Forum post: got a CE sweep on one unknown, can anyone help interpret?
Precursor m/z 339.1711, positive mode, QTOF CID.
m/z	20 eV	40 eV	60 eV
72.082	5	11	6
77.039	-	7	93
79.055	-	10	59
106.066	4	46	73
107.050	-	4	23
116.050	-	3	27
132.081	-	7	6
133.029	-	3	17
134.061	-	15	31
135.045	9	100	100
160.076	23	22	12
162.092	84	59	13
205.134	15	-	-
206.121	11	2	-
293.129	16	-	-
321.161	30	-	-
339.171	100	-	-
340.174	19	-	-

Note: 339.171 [C20H23N2O3+] is the top peak at low CE, replaced by 135.045 [C8H7O2+] once the energy is high.
Question: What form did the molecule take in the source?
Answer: [M+H]+
Question: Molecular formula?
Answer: C20H22N2O3
Question: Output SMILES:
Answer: c1ccc(C(=O)O)c(CN(CC)C2CCN(c3ccccc3)C2=O)c1
